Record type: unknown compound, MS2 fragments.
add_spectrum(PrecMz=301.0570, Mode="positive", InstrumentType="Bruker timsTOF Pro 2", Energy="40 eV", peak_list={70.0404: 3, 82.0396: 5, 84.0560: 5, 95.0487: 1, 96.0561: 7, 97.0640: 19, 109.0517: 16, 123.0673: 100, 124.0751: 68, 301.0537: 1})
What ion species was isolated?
[M+H]+
Elemental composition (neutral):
C11H10F2N4O2S
Proposed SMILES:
O=S(=O)(c1cccc(F)c1F)N1CCCn2ncnc21
